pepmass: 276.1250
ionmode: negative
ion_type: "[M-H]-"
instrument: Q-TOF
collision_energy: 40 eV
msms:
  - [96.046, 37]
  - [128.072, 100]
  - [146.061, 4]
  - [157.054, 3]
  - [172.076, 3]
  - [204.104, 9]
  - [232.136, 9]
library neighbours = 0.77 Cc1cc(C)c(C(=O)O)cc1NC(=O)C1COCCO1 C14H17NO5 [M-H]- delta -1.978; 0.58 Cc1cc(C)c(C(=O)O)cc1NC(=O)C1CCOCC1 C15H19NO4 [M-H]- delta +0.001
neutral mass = 277.1314
formula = C15H19NO4
smiles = C(=O)(Nc1cc(C(=O)O)c(C)cc1C)C1(OC)CCC1
